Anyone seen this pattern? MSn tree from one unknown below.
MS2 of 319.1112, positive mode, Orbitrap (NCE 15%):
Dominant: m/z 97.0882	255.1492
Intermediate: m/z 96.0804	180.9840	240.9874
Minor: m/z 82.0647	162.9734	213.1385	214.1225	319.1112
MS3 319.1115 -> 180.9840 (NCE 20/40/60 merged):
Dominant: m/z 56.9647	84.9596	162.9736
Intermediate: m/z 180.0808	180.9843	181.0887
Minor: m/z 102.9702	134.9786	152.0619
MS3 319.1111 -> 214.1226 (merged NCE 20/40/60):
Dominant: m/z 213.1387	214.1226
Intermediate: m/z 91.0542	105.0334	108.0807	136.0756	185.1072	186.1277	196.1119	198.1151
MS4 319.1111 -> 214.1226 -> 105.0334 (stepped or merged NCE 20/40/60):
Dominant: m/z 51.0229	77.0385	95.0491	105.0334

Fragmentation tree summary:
C16H19N2O3S+ -(C9H16N)-> C7H3NO3S+
Note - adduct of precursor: [M+H]+
Empirical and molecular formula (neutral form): C16H18N2O3S
Propose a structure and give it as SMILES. Cc1nc(S(=O)(=O)N2CCCC3CC32)c(-c2ccccc2)o1
